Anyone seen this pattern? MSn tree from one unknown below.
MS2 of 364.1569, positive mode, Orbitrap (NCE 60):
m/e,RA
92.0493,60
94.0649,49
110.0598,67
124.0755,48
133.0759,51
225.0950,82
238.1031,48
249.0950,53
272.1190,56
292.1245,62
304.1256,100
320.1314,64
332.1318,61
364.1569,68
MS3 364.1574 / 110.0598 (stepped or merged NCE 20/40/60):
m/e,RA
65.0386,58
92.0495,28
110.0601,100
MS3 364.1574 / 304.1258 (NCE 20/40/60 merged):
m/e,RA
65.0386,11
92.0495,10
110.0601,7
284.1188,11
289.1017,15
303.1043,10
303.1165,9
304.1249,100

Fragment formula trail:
C20H19FN5O+, minus CH4N2O gives C19H15FN3+
Question: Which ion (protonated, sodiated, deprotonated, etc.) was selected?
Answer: [M+H]+
Question: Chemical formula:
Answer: C20H18FN5O
Question: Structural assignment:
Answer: n1c(C)cccc1-c1[nH]ncc1-c1ccc(F)c(-c2cnn(CCO)c2)c1
